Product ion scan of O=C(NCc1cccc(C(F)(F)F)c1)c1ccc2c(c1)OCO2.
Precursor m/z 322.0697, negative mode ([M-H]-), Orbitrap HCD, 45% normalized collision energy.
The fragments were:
- 41.9981 12 CNO-
- 91.0183 100 C6H3O-
- 93.0340 35 C6H5O-
- 109.0289 39 C6H5O2-
- 121.0289 22 C7H5O2-
- 145.0263 51 C7H4F3-
- 170.0214 11
- 180.0259 13
- 200.0318 45
- 322.0685 26 C16H11F3NO3-
